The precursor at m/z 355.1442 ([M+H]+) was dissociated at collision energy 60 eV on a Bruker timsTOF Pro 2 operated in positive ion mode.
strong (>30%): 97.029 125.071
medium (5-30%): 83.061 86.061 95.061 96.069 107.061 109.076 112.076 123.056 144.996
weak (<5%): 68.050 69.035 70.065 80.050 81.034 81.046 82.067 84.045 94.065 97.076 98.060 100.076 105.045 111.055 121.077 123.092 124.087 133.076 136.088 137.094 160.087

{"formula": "C15H22N4O4S", "smiles": "C(NS(=O)(=O)c1ccc(C)o1)C1OCCN(C)C1c1ccnn1C"}
